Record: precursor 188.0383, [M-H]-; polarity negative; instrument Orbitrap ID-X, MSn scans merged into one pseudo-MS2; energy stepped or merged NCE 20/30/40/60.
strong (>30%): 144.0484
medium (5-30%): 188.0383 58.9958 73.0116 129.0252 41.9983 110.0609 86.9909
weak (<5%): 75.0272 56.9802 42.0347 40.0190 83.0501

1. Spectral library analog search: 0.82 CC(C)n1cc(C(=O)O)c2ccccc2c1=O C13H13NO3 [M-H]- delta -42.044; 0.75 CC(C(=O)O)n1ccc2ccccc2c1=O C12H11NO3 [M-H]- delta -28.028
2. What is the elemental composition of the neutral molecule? C7H11NO3S
3. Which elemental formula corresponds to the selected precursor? C7H10NO3S-
4. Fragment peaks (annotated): 144.0484 C6H10NOS-; 129.0252 C5H7NOS-; 110.0609 C6H8NO-; 86.9909 C3H3OS-; 75.0272 C3H7S-; 73.0116 C3H5S-; 58.9958 C2H3S-; 41.9983 CNO-
5. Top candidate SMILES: CC1(C)SCC(C(=O)O)NC1=O
